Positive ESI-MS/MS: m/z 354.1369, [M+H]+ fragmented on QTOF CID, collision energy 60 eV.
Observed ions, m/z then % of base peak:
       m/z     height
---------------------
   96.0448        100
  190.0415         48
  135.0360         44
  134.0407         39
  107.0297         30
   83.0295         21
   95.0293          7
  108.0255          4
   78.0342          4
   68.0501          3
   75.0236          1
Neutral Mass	353.1288
Precursor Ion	C18H17FN5O2+
Fragments	190.0415 C9H5FN3O+; 96.0448 C5H6NO+; 95.0293 C6H4F+
Formula	C18H16FN5O2
Rdbe	13
Groups	amide; benzene ring; pyridine; pyrrolidine; aryl fluoride
Name	3-({1-[2-(4-fluorophenyl)-2H-1,2,3-triazole-4-carbonyl]pyrrolidin-3-yl}oxy)pyridine
Smiles	O=C(c1cnn(-c2ccc(F)cc2)n1)N1CCC(Oc2cccnc2)C1
